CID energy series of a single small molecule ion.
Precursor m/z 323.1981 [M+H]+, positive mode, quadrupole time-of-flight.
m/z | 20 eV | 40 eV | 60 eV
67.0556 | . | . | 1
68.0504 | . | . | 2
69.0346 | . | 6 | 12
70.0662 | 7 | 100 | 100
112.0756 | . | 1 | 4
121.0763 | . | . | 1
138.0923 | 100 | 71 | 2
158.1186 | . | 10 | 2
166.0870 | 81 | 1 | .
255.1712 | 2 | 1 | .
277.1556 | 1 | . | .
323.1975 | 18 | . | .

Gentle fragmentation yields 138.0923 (C8H12NO+) as the main ion, while stronger fragmentation makes 70.0662 (C4H8N+) the main ion.
1. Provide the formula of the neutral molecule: C17H26N2O4
2. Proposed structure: CCOC(=O)C1CCC(NC(=O)C2CCCN2C(=O)C2CC2)C1
